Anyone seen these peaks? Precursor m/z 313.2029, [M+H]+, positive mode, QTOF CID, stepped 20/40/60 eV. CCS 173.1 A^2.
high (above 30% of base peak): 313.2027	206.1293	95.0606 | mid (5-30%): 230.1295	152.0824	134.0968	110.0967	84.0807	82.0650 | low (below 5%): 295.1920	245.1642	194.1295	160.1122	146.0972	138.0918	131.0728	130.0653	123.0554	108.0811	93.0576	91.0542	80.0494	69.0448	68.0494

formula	C18H24N4O
rdbe	9
groups	amide, aniline nitrogen, benzene ring, piperidine, pyrazole
smiles	Cc1cccc(NC2CCN(C(=O)C(C)n3cccn3)CC2)c1
